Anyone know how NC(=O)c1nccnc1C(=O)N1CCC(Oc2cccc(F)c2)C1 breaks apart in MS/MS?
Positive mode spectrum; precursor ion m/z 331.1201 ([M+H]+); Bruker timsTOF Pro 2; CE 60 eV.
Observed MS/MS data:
INTENSE (over 30%): m/z 109.0455 [C7H6F+]
MODERATE (5 to 30%): m/z 79.0298 / 83.0295 [C5H4F+] / 106.0412 / 119.0487 [C8H7O+] / 125.0403 [C7H6FO+] / 137.0408 [C8H6FO+] / 162.0304
CCS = 261.7
